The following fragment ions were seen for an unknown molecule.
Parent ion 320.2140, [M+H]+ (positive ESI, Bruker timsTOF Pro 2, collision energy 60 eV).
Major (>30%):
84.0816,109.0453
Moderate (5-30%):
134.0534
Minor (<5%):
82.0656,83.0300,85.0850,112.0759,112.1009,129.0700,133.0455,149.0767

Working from [M+H]+: M = 320.2140 - 1.0073 = 319.2067 Da.
Within 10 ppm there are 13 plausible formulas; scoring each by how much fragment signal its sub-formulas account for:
C15H27F2N3O2 -1.3 ppm, 69%
C18H26FN3O +2.3 ppm, 96%
C16H31FNO2P -2.9 ppm, 69%
C11H23F2N9 +7.1 ppm, 90%
Preferred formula C18H26FN3O -- +2.3 ppm, RDBE 7, strongest fragment support.
Product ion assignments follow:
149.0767 C10H10F+, loss of C8H17N3O
134.0534 C9H7F+, loss of C9H20N3O
133.0455 C9H6F+, loss of C9H21N3O
112.0759 C6H10NO+, loss of C12H17FN2
109.0453 C7H6F+, loss of C11H21N3O; fluorobenzyl
84.0816 C5H10N+, loss of C13H17FN2O; tetrahydropyridinium (piperidine type)
82.0656 C5H8N+, loss of C13H19FN2O
Bond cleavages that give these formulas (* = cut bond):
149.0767 *C1CC(c2cccc(F)c2)C1
134.0534 *CC(C*)c1cccc(F)c1
133.0455 *CC(C*)c1cccc(F)c1
112.0759 *C(=O)N1CCCC(*)C1
Our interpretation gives 3-(dimethylamino)-N-[(1r,3r)-3-(3-fluorophenyl)cyclobutyl]piperidine-1-carboxamide (C18H26FN3O): CN(C)C1CCCN(C(=O)NC2CC(c3cccc(F)c3)C2)C1
